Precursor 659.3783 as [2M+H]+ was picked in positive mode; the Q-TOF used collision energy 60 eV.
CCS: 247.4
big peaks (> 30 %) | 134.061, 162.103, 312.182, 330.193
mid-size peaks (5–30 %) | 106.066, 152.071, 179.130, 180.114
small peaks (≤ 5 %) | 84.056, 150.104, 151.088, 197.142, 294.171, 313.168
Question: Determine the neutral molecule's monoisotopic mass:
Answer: 329.1852
Question: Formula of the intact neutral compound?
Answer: C17H23N5O2
Question: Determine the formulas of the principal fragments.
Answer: 330.193 C17H24N5O2+; 312.182 C17H22N5O+; 134.061 C8H8NO+
Question: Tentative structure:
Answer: Cc1ccc(C(=O)NCC2CC(c3nncn3C)CC2O)c(C)n1
